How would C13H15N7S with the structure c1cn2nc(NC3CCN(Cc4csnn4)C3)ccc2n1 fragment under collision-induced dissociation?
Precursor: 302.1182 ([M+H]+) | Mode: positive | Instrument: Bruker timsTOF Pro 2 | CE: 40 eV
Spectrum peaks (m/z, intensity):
82.0657  15 = C5H8N+
106.0654  14
120.0562  19 = C6H6N3+
135.0669  100 = C6H7N4+
161.0823  24 = C8H9N4+
173.0824  43 = C9H9N4+
202.1089  70 = C10H12N5+
216.1247  15 = C11H14N5+
